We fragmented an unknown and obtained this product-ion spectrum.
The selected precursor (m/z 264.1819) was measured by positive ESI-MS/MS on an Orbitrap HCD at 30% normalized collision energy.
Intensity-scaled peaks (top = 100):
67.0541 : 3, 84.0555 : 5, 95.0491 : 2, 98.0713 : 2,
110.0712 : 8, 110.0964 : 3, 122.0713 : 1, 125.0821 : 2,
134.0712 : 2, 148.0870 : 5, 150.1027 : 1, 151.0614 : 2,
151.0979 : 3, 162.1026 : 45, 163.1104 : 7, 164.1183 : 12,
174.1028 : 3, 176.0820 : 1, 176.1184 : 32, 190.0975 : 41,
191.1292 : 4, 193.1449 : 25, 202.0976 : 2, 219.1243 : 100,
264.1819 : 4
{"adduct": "[M+H]+", "neutral_losses": "C2H7N (dimethylamine or ethylamine) to 219.1243", "formula": "C13H21N5O", "smiles": "CCNC(=O)N1CC(c2n[nH]c(C)n2)C(C2CC2)C1"}
